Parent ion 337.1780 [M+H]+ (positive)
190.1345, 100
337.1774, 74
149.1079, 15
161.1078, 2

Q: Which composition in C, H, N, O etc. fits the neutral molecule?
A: C18H20N6O
Q: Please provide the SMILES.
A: Cn1c(C2CC2)nc2c1CCN(Cc1nc(-c3ccccn3)no1)C2
Q: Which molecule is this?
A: 2-[5-({2-cyclopropyl-1-methyl-1H,4H,5H,6H,7H-imidazo[4,5-c]pyridin-5-yl}methyl)-1,2,4-oxadiazol-3-yl]pyridine
Q: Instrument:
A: Bruker timsTOF Pro 2
Q: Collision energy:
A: 20 eV
Q: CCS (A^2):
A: 249.0
